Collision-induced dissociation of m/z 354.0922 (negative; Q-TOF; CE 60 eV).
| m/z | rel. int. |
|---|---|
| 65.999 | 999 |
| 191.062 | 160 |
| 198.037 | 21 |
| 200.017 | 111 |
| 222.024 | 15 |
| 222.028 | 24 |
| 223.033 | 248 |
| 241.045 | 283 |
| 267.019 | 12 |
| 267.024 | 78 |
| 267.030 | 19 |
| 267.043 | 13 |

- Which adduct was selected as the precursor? [M-H]-
- Empirical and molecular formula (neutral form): C18H17N3O3S
- Structural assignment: O=C(Cc1nc2scc(-c3ccccc3)c2c(=O)[nH]1)N1CCOCC1
- Which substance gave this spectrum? 2-[2-(morpholin-4-yl)-2-oxoethyl]-5-phenyl-3H,4H-thieno[2,3-d]pyrimidin-4-one
